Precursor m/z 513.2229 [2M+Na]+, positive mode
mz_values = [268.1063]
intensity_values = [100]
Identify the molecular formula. C13H15N3O2. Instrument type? Bruker timsTOF Pro 2. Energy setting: stepped 20/40/60 eV. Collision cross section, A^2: 233.1.
